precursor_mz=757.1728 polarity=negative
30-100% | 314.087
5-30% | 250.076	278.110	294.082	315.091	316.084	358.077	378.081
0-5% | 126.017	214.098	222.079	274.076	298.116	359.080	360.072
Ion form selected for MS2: [2M-H]-. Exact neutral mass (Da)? 379.0911. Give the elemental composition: C15H17ClF3N3O3. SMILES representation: O=C(CC(F)(F)F)NCC1CCCN(c2ncc(C(=O)O)cc2Cl)C1. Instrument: Bruker timsTOF Pro 2. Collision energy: 60 eV. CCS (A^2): 263.4.
